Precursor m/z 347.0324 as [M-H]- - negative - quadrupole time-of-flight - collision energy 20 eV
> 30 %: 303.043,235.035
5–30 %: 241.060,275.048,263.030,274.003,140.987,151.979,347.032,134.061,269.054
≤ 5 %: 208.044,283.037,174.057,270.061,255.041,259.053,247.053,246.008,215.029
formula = C13H11F3N2O4S
groups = carboxylic acid, amide, furan, thiazole, trifluoromethyl
smiles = CCC(NC(=O)c1cc(C(=O)O)co1)c1nc(C(F)(F)F)cs1
